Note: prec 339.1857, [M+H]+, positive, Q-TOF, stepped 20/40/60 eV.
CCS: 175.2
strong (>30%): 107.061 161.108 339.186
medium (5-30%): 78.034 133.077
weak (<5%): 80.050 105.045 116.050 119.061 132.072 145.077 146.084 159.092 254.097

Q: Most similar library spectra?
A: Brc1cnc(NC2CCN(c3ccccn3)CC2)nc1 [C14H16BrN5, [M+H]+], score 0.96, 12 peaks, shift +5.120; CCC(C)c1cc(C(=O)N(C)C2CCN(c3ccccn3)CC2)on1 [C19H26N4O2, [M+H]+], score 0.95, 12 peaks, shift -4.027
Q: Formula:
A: C16H26N4O2S
Q: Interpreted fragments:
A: 161.108 C10H13N2+; 133.077 C8H9N2+; 107.061 C6H7N2+; 78.034 C5H4N+
Q: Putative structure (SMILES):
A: C1CC(N(C)S(=O)(=O)N2CCCCC2)CCN1c1ccccn1
